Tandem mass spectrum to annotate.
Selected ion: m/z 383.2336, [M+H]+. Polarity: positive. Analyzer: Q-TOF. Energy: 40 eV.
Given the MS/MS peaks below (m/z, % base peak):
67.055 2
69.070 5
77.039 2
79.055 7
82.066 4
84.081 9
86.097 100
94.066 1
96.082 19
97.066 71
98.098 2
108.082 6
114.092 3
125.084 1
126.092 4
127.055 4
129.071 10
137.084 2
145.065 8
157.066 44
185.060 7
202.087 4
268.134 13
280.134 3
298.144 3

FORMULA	C23H30N2O3
SMILES	O=C(COc1ccc2ccccc2c1)NCC1(N2CCCCC2)CCOCC1
